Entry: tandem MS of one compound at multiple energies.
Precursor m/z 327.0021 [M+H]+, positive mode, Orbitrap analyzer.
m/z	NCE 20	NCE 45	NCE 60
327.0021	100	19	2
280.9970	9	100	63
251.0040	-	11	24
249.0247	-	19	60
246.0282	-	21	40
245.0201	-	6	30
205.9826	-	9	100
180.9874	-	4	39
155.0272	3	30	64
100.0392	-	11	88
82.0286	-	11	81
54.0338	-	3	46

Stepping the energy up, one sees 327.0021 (C13H12ClN2O2S2+) lose its lead to 205.9826 (C10H5ClNS+).
{"fragments": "280.9970 C12H10ClN2S2+, 251.0040 C11H8ClN2OS+, 246.0282 C12H10N2S2+, 245.0201 C12H9N2S2+, 205.9826 C10H5ClNS+, 155.0272 C6H7N2OS+", "formula": "C13H11ClN2O2S2", "name": "[4-[(4-chlorophenyl)sulfanyl]-2-(methylsulfanyl)-5-pyrimidinyl]acetic acid", "smiles": "CSc1ncc(CC(=O)O)c(Sc2ccc(Cl)cc2)n1"}
